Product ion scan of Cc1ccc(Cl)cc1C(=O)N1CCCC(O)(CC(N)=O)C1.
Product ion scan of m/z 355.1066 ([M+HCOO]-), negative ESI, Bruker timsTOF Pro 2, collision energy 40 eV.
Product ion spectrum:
high: 250.063 [C13H13ClNO2-]
mid: 96.044 [C5H6NO-], 124.039 [C6H6NO2-], 125.016 [C7H6Cl-], 167.027 [C9H8ClO-], 168.023 [C8H7ClNO-], 232.055 [C13H11ClNO-]
low: 91.055 [C7H7-], 206.038 [C11H9ClNO-]
